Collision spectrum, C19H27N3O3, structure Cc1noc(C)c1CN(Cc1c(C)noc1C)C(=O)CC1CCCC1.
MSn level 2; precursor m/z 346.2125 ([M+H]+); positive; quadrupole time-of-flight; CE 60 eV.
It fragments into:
**+++ (30-100%)** 68.050 [C4H6N+]
**++ (5-30%)** 82.065 [C5H8N+],83.085 [C6H11+],110.061 [C6H8NO+]
Ion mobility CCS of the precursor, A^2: 187.0
